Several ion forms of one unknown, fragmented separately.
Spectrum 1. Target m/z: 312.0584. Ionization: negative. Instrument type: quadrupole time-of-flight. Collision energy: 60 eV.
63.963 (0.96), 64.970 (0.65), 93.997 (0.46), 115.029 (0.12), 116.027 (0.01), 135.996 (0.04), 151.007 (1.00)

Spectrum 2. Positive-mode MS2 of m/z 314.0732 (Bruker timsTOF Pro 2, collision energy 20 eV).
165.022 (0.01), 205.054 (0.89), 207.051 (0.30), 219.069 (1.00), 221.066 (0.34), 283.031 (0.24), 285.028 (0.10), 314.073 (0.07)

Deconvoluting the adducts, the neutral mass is 313.0657 from 312.0584 as [M-H]-, 313.0659 from 314.0732 as [M+H]+.
Predicted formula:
C13H16ClN3O2S
What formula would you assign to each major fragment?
from the [M-H]- precursor, 151.007 C7H4ClN2-; 115.029 C7H3N2-; 93.997 CH4NO2S-; 64.970 HO2S-; 63.963 O2S-
SMILES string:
C(#N)c1cc(Cl)ccc1N1CCCC1CS(=O)(=O)NC
